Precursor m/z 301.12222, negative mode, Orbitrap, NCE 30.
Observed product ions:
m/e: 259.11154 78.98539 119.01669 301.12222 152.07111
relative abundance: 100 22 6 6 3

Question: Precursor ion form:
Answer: [M-H]-
Question: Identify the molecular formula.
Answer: C13H22N2O4S
Question: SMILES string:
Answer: C1CCCC(C(=O)NCC2(S(C)(=O)=O)CC2)N1C(C)=O
